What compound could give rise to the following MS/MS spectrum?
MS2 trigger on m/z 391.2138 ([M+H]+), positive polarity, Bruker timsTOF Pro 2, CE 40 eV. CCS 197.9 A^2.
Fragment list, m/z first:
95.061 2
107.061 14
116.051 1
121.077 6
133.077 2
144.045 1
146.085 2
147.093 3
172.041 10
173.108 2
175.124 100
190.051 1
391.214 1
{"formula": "C23H26N4O2", "smiles": "c1(-c2nc(C(=O)N(CC)CC3CCN(c4ccccn4)CC3)co2)ccccc1"}
